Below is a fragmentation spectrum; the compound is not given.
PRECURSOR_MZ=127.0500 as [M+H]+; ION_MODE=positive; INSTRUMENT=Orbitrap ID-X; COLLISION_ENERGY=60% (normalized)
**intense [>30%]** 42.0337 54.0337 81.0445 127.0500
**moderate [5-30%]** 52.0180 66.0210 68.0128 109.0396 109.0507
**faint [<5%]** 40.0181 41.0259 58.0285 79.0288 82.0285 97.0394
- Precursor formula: C5H7N2O2+
- Interpreted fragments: 109.0396 C5H5N2O+; 81.0445 C4H5N2+; 66.0210 C3H2N2+; 52.0180 C3H2N+
- What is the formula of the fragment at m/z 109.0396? C5H5N2O+
- Formula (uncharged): C5H6N2O2
- Double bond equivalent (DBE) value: 4
- Please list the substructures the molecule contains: carboxylic acid, imidazole
- Which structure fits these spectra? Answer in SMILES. Cn1cnc(C(=O)O)c1
